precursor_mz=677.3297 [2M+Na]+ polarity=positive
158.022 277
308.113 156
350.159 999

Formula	C17H21N5O2
Fragments	350.159 C17H21N5NaO2+; 308.113 C14H15N5NaO2+; 158.022 C7H5NNaO2+
Rdbe	10
Smiles	CCCOc1nc(C)ccc1C(=O)Nc1nn(C(C)C)cc1C#N
Name	N-[4-cyano-1-(propan-2-yl)-1H-pyrazol-3-yl]-6-methyl-2-propoxypyridine-3-carboxamide
Instrument	Bruker timsTOF Pro 2
Collision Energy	60 eV
Ccs	262.8
